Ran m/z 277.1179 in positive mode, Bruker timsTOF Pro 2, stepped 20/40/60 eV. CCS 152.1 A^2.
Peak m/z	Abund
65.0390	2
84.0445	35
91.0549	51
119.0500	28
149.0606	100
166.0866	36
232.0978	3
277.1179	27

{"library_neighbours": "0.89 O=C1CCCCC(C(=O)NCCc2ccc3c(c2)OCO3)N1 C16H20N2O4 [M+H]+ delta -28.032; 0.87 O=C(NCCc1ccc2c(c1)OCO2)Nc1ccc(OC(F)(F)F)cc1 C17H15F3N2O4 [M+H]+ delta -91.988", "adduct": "[M+H]+", "formula": "C14H16N2O4", "fragments": "166.0866 C9H12NO2+; 149.0606 C9H9O2+; 91.0549 C7H7+", "smiles": "O=C1CCC(C(=O)NCCc2ccc3c(c2)OCO3)N1"}
